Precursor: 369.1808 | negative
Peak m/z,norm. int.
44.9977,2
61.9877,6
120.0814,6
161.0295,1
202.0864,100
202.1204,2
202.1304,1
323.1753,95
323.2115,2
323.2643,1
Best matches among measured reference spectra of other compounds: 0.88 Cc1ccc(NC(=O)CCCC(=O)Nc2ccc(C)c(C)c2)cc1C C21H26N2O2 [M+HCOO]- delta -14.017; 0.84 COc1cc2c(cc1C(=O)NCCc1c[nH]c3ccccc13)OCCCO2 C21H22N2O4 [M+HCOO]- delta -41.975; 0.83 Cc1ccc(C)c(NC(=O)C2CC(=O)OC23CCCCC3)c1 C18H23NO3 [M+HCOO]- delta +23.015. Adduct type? [M+HCOO]-. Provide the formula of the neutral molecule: C20H24N2O2. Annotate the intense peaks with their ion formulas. 323.1753 C20H23N2O2-; 202.0864 C12H12NO2-; 120.0814 C8H10N-. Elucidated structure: c1(C)cc(C)cc(NC(=O)CCC(=O)Nc2cc(C)cc(C)c2)c1. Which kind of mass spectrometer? Orbitrap ID-X. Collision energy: NCE 15%.
